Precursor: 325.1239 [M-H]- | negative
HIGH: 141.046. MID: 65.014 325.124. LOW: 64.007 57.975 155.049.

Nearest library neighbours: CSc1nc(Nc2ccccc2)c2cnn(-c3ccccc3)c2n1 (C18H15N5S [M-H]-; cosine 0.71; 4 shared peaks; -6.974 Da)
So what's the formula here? C16H18N6S
Connectivity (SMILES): C(C)N(CC)Cc1nnc2sc(-c3c[nH]c4ccccc34)nn12
Instrument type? Orbitrap ID-X, MSn scans merged into one pseudo-MS2
CE: stepped or merged NCE 20/40/45/60
